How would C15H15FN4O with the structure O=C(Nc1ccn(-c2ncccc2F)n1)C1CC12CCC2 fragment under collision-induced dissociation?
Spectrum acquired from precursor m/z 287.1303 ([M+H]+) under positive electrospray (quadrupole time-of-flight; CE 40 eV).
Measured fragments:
-----
79.0547 (14) = C6H7+
81.0704 (14) = C6H9+
96.0248 (14) = C5H3FN+
111.0485 (7)
112.0442 (5)
124.0560 (7)
125.0525 (5)
131.0608 (25)
132.0593 (5)
134.0407 (6)
135.0422 (6) = C6H5N3O+
137.0515 (15)
149.0514 (14)
152.0624 (5)
162.0467 (18) = C8H5FN3+
179.0731 (100) = C8H8FN4+
189.0579 (6) = C9H6FN4+
205.0520 (7) = C9H6FN4O+
217.0887 (4) = C11H10FN4+
241.0885 (25) = C13H10FN4+
-----
